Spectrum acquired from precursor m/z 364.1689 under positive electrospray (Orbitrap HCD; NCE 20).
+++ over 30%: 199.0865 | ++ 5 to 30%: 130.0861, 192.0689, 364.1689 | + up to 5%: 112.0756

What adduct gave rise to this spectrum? [M+H]+. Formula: C18H25N3O3S. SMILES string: Cc1c(C(=O)N(C)CC(C)(C)S(C)(=O)=O)cnn1-c1ccccc1C.
